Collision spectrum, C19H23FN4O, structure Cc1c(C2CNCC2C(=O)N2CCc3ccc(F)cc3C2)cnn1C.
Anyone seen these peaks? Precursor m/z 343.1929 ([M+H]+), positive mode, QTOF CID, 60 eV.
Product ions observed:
[94.066,10]
[109.077,100]
[121.077,23]
[123.060,7] C8H8F+
[123.093,31]
[135.062,7] C9H8F+
[135.093,9]
[138.103,19]
[150.104,11]
[152.088,6] C9H11FN+
[160.057,9] C10H7FN+
[163.088,6] C9H11N2O+
